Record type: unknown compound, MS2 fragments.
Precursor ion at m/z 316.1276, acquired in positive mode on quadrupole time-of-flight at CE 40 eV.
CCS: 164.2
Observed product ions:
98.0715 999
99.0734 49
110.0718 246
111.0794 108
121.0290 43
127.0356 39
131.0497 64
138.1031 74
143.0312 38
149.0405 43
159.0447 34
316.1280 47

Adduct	[M+H]+
Neutral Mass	315.1195
Precursor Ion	C14H17F3N3O2+
Fragments	138.1031 C7H12N3+; 131.0497 C9H7O+; 127.0356 C7H5F2+; 111.0794 C7H11O+; 110.0718 C5H8N3+; 98.0715 C4H8N3+
Formula	C14H16F3N3O2
Rdbe	7
Groups	alcohol, benzene ring, trifluoromethyl
Smiles	Cc1nc(C)n(CC(O)COc2ccccc2C(F)(F)F)n1
